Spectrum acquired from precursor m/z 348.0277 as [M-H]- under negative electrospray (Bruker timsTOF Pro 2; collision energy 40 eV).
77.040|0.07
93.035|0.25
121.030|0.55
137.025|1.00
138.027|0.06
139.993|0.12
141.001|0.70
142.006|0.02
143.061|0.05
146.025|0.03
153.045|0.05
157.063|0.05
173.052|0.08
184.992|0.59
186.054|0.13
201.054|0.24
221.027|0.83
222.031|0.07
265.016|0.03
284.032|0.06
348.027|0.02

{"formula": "C12H10F3N3O4S", "fragments": "184.992 C7H5O4S-; 141.001 C6H5O2S-; 121.030 C7H5O2-; 93.035 C6H5O-; 77.040 C6H5-", "rdbe": "8", "smiles": "O=C(O)c1ccc(S(=O)(=O)Nc2cnn(CC(F)(F)F)c2)cc1"}
